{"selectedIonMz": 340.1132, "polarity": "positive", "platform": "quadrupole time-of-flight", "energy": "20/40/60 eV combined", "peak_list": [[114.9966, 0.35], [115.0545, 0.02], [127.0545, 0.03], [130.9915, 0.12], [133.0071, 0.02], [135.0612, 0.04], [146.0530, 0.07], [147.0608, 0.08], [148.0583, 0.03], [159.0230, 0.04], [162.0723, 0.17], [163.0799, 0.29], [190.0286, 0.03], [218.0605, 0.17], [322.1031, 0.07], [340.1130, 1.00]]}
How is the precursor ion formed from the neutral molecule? [M+H]+. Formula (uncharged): C15H18FN3O3S. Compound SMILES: CCn1nccc1S(=O)(=O)N1CC(O)CC1c1ccc(F)cc1.
